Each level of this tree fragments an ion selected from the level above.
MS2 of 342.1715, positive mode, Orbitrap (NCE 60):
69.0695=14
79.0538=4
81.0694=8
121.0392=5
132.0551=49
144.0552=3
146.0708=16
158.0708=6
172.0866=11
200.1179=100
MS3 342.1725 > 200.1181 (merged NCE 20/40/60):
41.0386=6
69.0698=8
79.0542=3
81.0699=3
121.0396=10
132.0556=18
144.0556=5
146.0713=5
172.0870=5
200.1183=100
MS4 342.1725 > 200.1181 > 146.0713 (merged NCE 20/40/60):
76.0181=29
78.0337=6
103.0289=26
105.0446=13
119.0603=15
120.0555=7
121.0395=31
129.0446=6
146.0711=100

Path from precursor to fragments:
C18H21FN5O+ -(C6H7FN2O)-> C12H14N3+ -(C4H6)-> C8H8N3+
ADDUCT: [M+H]+
FORMULA: C18H20FN5O
SMILES: Cc1nc(C)c(F)c(OCC2CCN(c3cc(C#N)ccn3)CC2)n1
